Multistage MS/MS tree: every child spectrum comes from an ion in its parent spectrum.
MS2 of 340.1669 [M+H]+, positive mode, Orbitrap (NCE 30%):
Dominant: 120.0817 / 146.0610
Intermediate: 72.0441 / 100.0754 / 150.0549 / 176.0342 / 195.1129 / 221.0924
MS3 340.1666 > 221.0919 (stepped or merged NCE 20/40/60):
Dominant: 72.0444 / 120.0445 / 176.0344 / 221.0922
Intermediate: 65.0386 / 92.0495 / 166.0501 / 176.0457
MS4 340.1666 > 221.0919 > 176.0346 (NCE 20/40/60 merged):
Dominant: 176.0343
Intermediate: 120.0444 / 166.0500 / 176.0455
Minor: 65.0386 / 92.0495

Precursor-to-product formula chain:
C16H23FN3O4+ -(C5H10FNO)-> C11H13N2O3+ -(C2H7N)-> C9H6NO3+
Identify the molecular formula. C16H22FN3O4. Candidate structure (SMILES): COc1cc(C(=O)N(C)C)ccc1NC(=O)N1CCC(F)(CO)C1.
